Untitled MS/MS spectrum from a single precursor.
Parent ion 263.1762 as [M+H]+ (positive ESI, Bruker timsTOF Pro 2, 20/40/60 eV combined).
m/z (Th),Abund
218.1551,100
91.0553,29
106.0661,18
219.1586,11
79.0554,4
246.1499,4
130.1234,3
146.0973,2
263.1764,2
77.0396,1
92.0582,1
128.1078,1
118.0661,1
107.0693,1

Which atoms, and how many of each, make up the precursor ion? C15H23N2O2+
Give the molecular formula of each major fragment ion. 218.1551 C14H20NO+; 106.0661 C7H8N+; 91.0553 C7H7+
Neutral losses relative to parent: CH3NO (formamide (or NH3 + CO)) to 218.1551
List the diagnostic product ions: 91.0553 = benzyl/tropylium
Suggest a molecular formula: C15H22N2O2
Can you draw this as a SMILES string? CCC1CN(C(=O)C(N)c2ccccc2)CC(C)O1
